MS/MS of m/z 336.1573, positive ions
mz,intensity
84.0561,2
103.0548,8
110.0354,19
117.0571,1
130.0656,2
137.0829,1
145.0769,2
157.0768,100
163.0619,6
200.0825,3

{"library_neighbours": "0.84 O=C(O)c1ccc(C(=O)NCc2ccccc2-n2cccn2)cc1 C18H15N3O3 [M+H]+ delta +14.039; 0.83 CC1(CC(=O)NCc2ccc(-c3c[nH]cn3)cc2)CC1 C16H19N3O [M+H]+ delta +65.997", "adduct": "[M+H]+", "formula": "C17H17N7O", "fragments": "200.0825 C11H10N3O+; 163.0619 C7H7N4O+; 157.0768 C10H9N2+; 110.0354 C4H4N3O+", "smiles": "N(C(=O)NCc1ncc(-c2ccccc2)[nH]1)c1ccn(CCC#N)n1", "instrument": "Bruker timsTOF Pro 2", "collision_energy": "40 eV", "ccs": "180.3"}
